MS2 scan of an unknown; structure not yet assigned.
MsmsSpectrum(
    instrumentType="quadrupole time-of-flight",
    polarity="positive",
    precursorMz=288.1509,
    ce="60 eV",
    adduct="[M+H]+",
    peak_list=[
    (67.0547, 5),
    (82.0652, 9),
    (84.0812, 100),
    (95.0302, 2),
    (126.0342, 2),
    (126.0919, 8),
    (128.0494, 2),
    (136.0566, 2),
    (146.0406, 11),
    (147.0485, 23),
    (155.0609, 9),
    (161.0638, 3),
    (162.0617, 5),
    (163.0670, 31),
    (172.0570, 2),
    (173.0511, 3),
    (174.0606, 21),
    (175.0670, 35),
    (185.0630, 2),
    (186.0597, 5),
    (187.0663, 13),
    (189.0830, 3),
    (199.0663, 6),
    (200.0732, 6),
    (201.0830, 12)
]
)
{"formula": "C16H18FN3O", "smiles": "CC(=O)NC1CCCN(c2ccnc3cc(F)ccc23)C1"}
